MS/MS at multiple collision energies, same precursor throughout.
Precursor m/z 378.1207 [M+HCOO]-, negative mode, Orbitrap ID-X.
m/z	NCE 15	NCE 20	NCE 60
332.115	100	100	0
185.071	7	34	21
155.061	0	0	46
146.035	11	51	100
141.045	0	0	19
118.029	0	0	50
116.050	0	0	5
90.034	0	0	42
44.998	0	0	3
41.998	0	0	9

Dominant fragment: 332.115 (C18H14N5O2-) at low energy, 146.035 (C7H4N3O-) at high energy.
{"fragments": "332.115 C18H14N5O2-; 155.061 C10H7N2-; 146.035 C7H4N3O-; 141.045 C9H5N2-", "formula": "C18H15N5O2", "smiles": "c1cccc2nnn(CCNC(=O)c3c[nH]c4ccccc34)c(=O)c12"}
